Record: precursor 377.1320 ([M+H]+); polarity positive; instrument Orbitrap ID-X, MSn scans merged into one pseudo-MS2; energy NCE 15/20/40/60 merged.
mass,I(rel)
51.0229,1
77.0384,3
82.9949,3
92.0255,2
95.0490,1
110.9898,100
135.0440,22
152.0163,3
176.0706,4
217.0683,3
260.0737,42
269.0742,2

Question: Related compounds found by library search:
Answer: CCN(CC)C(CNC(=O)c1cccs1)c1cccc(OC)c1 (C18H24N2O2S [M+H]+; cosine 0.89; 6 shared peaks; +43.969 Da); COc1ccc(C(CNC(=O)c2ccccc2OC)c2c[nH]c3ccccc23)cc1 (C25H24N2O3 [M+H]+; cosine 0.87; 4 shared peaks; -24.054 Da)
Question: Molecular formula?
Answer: C22H20N2O2S
Question: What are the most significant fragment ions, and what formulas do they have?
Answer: 260.0737 C14H14NO2S+; 176.0706 C10H10NO2+; 110.9898 C5H3OS+; 82.9949 C4H3S+
Question: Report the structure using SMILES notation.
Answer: COc1ccc(C(CNC(=O)c2cccs2)c2c[nH]c3ccccc23)cc1
